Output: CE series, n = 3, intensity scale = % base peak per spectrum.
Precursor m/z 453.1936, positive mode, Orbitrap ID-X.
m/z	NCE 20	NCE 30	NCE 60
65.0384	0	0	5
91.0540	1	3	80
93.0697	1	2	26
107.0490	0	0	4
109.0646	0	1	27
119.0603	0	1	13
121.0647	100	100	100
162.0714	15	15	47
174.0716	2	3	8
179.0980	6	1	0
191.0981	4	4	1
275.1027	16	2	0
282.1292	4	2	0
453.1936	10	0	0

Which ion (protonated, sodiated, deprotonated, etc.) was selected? [M+H]+. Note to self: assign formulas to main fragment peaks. 275.1027 C14H15N2O4+; 162.0714 C10H9FN+; 121.0647 C8H9O+; 119.0603 C7H7N2+; 109.0646 C7H9O+; 93.0697 C7H9+; 91.0540 C7H7+. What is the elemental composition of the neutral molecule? C24H25FN4O4. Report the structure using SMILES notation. C1(=O)NC(CCC(=O)NCCc2c[nH]c3ccc(F)cc23)C(=O)N1Cc1ccccc1OC.
